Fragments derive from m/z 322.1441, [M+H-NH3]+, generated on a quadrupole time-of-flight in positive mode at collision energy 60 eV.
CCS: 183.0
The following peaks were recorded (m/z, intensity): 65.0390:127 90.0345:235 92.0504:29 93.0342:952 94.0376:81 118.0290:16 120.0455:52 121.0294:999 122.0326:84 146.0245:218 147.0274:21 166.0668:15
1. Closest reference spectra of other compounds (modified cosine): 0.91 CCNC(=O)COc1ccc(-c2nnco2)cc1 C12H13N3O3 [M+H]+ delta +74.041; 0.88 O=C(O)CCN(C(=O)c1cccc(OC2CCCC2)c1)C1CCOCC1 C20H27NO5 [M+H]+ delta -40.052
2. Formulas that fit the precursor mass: C20H22N2O3 (+1.0 ppm), C19H27ClO3 (-4.4 ppm), C10H20F6N6 (-5.9 ppm); 45 CHNOPSFCl formulas within 10 ppm
3. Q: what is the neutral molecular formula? C20H22N2O3
4. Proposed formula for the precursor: C20H20NO3+
5. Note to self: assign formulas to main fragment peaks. 146.0245 C8H4NO2+; 121.0294 C7H5O2+; 93.0342 C6H5O+; 90.0345 C6H4N+; 65.0390 C5H5+
6. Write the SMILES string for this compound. C(=O)(Nc1ccccc1C(N)=O)c1cccc(OC2CCCCC2)c1
